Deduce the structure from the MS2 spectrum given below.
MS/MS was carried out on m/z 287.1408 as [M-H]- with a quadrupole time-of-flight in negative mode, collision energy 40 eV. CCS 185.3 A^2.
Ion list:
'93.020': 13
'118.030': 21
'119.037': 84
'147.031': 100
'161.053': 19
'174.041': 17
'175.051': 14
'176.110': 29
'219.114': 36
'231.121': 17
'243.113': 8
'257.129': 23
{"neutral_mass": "288.1474", "precursor_ion": "C16H19N2O3-", "neutral_losses": "CH2O (formaldehyde) to 257.129", "formula": "C16H20N2O3", "groups": "amide; alcohol; pyridine; alkyne", "smiles": "O=C(NCC#CCO)c1ccnc(OC2CCCCC2)c1", "name": "2-(cyclohexyloxy)-N-(4-hydroxybut-2-yn-1-yl)pyridine-4-carboxamide"}
